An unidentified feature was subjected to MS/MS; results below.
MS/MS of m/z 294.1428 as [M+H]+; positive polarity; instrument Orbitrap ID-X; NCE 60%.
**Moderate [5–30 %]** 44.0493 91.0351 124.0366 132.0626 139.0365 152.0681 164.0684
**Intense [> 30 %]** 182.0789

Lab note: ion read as [M+H]+, so M = 294.1428 - 1.0073 = 293.1355 Da.
Mass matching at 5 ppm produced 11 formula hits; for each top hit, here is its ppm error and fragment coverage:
C12H18F3N3O2 +1.4 ppm, 100%
C10H15N9O2 +2.2 ppm, 92%
C10H23N5OS2 +3.8 ppm, 73%
The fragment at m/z 91.0351 argues against C10H15N9O2, since only C12H18F3N3O2 gives a fit, namely C4H5F2+.
Fragment-based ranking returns C12H18F3N3O2; error = +1.4 ppm, RDBE = 4.
Explained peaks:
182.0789 C7H11F3NO+, loss of C5H8N2O
164.0684 C7H9F3N+, loss of C5H10N2O2
152.0681 C6H9F3N+, loss of C6H10N2O2
139.0365 C5H6F3O+, loss of C7H13N3O
91.0351 C4H5F2+, loss of C8H14FN3O2
For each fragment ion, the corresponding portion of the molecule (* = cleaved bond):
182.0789 *CN1CCCC(O)(C(F)(F)F)C1
164.0684 *CN1CCCC(*)(C(F)(F)F)C1
152.0681 *N1CCCC(*)(C(F)(F)F)C1
Assigned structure CCCc1nc(CN2CCCC(O)(C(F)(F)F)C2)no1; molecular formula C12H18F3N3O2.
